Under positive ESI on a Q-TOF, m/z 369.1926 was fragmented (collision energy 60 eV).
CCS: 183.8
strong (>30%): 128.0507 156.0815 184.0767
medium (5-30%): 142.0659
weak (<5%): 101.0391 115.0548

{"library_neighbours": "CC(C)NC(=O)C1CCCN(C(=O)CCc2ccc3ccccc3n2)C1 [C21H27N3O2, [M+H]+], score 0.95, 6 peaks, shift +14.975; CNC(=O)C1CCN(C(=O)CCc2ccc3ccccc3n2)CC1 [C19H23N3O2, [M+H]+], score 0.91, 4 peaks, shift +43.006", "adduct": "[M+H]+", "formula": "C20H24N4O3", "fragments": "184.0767 C12H10NO+, 156.0815 C11H10N+, 142.0659 C10H8N+, 128.0507 C9H6N+", "smiles": "CNC(=O)C1CCCN1C(=O)CNC(=O)CCc1ccc2ccccc2n1"}
